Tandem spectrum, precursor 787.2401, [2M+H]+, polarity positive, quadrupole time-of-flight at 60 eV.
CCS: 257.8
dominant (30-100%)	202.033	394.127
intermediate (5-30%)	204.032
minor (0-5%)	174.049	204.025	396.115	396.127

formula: C18H23N3O3S2
smiles: N1(C(=O)c2cccc(-c3csc(C)n3)c2)CCC(CNS(C)(=O)=O)CC1
